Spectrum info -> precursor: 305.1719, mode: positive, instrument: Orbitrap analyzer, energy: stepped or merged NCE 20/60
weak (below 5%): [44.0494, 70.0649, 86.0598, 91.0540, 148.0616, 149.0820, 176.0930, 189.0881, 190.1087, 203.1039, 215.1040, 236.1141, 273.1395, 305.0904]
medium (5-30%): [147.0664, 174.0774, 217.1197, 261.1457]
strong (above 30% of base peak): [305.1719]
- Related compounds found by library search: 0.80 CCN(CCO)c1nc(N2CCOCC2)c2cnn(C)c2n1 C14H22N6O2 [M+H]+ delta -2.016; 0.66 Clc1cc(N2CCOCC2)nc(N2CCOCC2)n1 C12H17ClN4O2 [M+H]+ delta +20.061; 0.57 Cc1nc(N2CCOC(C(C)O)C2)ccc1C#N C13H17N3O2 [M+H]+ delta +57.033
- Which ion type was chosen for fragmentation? [M+H]+
- Neutral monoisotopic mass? 304.1648
- Formula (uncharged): C14H20N6O2
- Major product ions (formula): 261.1457 C12H17N6O+; 217.1197 C10H13N6+; 174.0774 C8H8N5+
- Please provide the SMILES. Cn1ncc2c(N3CCOCC3)nc(N3CCOCC3)nc21
